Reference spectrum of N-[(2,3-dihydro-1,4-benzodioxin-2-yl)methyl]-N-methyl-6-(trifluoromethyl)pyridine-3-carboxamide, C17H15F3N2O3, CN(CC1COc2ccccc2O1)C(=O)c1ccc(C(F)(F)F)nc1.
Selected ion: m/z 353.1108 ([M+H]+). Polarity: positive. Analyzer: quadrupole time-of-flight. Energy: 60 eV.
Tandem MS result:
#Product m/z	rel_int	Annotation
77.040	34
91.055	37
96.025	112
103.055	35
121.030	31
126.016	165
128.031	106
146.022	999	C6H3F3N+
156.026	66
174.018	182
176.032	99	C7H5F3NO+
229.059	33	C10H8F3N2O+
